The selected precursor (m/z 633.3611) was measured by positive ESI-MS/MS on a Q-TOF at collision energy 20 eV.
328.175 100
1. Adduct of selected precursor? [2M+Na]+
2. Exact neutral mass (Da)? 305.1852
3. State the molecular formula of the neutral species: C15H23N5O2
4. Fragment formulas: 328.175 C15H23N5NaO2+
